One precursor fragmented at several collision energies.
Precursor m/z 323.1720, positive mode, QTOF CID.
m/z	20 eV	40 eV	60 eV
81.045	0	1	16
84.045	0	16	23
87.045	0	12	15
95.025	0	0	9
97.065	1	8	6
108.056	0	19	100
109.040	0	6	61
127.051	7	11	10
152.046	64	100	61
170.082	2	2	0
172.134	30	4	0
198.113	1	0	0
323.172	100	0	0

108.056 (C5H6N3+) becomes the base peak at high energy, while 323.172 (C15H23N4O4+) holds that role at low energy.
1. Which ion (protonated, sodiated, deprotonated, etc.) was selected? [M+H]+
2. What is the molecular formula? C15H22N4O4
3. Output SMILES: COc1nccc(NC(=O)N2CC(C)OC3(CCOCC3)C2)n1
4. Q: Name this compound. N-(2-methoxypyrimidin-4-yl)-2-methyl-1,9-dioxa-4-azaspiro[5.5]undecane-4-carboxamide
